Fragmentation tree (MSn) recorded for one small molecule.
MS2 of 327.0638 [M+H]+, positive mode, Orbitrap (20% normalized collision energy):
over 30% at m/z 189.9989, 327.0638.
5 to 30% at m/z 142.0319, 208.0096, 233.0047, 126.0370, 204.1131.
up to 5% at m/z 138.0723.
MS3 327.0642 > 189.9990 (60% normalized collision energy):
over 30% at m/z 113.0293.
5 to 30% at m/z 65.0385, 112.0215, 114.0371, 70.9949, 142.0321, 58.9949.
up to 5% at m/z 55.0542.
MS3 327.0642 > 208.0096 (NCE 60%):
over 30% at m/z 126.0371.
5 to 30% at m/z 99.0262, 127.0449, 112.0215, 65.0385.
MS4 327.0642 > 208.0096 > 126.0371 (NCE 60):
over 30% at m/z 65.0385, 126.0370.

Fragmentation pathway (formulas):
C11H17F2N2O3S2+ -(C5H9F2NO)-> C6H8NO2S2+
Question: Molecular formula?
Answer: C11H16F2N2O3S2
Question: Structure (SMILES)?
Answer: Cc1ncsc1CCS(=O)(=O)NC(=O)C(C)C(C)(F)F
